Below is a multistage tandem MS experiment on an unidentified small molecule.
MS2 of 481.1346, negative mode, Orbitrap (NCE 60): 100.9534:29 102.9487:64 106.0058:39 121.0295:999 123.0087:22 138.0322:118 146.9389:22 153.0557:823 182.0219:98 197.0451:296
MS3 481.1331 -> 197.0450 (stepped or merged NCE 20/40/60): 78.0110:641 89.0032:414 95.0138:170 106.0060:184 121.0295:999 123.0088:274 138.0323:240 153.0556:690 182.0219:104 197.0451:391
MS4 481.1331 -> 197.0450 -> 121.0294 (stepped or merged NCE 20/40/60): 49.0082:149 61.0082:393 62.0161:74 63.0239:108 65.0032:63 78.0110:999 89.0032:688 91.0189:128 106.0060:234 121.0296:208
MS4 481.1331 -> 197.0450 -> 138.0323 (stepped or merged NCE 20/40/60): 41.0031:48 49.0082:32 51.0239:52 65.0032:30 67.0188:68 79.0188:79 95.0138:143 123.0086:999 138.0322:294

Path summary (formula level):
C22H25O12- -(C13H16O7)-> C9H9O5- -(C2H4O3)-> C7H5O2-
C22H25O12- -(C13H16O7)-> C9H9O5- -(C2H3O2)-> C7H6O3-
1. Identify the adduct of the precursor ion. [M-H]-
2. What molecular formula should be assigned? C22H26O12
3. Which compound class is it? Hydrolyzable tannins
4. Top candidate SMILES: COc1cc(C(=O)OCc2ccc(OC3OC(CO)C(O)C(O)C3O)c(O)c2)cc(OC)c1O
